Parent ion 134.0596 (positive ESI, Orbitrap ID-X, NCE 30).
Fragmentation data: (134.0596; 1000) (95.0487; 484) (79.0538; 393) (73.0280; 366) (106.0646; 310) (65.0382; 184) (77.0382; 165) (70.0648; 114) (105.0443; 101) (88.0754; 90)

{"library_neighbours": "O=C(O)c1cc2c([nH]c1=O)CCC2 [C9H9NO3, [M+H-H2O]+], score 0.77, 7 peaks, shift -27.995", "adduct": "[M+H-2H2O]+", "formula": "C8H11NO3", "class": "Pyridines and derivatives / Pyridoxines", "np_class": "Alkaloids; Nicotinic acid alkaloids; Pyridine alkaloids", "smiles": "Cc1ncc(CO)c(CO)c1O", "name": "pyridoxine", "reported_from": "Homo sapiens, Escherichia coli"}
